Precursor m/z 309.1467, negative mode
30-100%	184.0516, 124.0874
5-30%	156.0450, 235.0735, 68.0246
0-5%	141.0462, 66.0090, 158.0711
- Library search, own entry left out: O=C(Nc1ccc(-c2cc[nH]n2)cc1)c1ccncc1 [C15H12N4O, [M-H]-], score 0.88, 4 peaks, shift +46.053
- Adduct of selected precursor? [M-H]-
- Formulas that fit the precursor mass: C16H18N6O (-0.8 ppm), C15H28ClFOS (+2.0 ppm), C18H24F2S (-8.7 ppm), C14H25F2O3P (+9.8 ppm); 31 CHNOPSFCl formulas within 10 ppm
- Elemental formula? C16H18N6O
- Give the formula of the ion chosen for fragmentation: C16H17N6O-
- Proposed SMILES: CC(C)(C)n1cnc(C(=O)Nc2ccccc2-c2cc[nH]n2)n1
- Which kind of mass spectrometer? Bruker timsTOF Pro 2
- CE: 40 eV
- CCS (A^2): 197.3
